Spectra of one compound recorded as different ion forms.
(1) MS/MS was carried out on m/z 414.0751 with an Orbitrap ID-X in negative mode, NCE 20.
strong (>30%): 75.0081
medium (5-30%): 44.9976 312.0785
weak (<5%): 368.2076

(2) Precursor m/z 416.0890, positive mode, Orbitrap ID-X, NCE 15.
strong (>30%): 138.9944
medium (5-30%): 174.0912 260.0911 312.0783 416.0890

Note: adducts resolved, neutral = 415.0824 from 414.0751 as [M-H]-, 415.0817 from 416.0890 as [M+H]+.
Question: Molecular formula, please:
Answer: C21H18ClNO6
Question: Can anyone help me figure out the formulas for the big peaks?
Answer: from the [M-H]- precursor, 312.0785 C18H15ClNO2-; 75.0081 C2H3O3-; 44.9976 CHO2-
Question: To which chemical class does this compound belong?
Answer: Organoheterocyclic compounds > Indoles and derivatives > Benzoylindoles
Question: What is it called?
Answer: acemetacin
Question: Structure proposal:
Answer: COc1ccc2c(c1)c(CC(=O)OCC(=O)O)c(C)n2C(=O)c1ccc(Cl)cc1
